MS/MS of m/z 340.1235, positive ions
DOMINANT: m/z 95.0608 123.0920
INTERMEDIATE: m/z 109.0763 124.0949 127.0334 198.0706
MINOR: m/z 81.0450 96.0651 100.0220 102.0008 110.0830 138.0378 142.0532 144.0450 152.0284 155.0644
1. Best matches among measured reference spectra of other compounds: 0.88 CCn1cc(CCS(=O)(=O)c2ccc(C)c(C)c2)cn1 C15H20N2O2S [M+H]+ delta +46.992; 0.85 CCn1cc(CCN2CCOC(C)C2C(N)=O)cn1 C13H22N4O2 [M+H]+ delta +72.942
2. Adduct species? [M+H]+
3. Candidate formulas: C17H17N5OS (+2.5 ppm), C9H21N7O3S2 (+4.4 ppm), C18H18N3O2P (+7.5 ppm), C13H20ClF6N (-7.7 ppm); 64 CHNOPSFCl formulas within 10 ppm
4. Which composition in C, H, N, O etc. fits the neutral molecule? C17H17N5OS
5. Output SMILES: c1cccc2[nH]cc(-c3nnc(SCCc4ccnn4CC)o3)c12
6. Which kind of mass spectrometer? Bruker timsTOF Pro 2
7. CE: 40 eV
8. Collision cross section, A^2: 181.2
